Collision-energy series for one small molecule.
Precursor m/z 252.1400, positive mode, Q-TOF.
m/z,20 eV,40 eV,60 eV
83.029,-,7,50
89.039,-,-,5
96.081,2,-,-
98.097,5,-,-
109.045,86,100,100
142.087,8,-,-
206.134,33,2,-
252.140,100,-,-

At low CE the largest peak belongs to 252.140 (C14H19FNO2+); by high CE, 109.045 (C7H6F+) is largest.
Question: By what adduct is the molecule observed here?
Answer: [M+H]+
Question: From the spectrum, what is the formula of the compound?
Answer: C14H18FNO2
Question: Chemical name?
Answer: 1-[(2-fluorophenyl)methyl]-4-methylpiperidine-2-carboxylic acid
Question: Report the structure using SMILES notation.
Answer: c1(F)ccccc1CN1CCC(C)CC1C(=O)O
